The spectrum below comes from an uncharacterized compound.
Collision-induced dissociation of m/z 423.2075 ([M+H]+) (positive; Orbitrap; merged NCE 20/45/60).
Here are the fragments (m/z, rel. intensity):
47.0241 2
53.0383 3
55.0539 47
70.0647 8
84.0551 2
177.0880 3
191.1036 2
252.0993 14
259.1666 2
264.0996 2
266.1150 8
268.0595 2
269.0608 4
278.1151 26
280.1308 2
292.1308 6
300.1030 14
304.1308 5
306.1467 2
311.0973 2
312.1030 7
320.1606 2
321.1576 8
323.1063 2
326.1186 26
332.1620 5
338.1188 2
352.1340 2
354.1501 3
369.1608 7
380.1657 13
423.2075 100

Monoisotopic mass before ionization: 422.2001. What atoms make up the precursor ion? C21H27N8S+. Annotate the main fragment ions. 380.1657 C19H22N7S+; 369.1608 C17H21N8S+; 326.1186 C15H16N7S+; 321.1576 C16H17N8+; 266.1150 C13H12N7+; 252.0993 C12H10N7+; 70.0647 C4H8N+; 55.0539 C4H7+. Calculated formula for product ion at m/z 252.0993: C12H10N7+. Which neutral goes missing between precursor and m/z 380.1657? C2H5N. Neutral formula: C21H26N8S. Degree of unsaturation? 13. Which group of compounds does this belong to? Piperazines. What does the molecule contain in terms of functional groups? secondary amine, aniline nitrogen, thioether, benzene ring, piperazine, pyrimidine. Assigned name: KHK-IN-1. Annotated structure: C1CC1CNc1ncnc2c(Nc3ccccc3SC)nc(N3CCNCC3)nc12.
